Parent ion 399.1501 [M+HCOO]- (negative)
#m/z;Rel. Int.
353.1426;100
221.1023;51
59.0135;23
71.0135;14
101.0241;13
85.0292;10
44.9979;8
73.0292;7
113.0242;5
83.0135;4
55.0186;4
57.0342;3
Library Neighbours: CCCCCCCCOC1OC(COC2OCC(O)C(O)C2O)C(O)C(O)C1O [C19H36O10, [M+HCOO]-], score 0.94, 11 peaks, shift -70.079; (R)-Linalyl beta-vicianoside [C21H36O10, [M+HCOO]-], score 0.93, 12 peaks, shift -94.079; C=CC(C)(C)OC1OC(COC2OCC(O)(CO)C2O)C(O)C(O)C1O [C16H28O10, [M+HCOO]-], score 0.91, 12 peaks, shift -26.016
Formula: C14H26O10
Fragments: 353.1426 C14H25O10-; 221.1023 C9H17O6-; 101.0241 C4H5O3-; 71.0135 C3H3O2-; 59.0135 C2H3O2-
Smiles: CCCOC1OC(CO)C(O)C(O)C1OC1OCC(O)C(O)C1O
Instrument: Orbitrap ID-X
Collision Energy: stepped or merged NCE 15/20/60
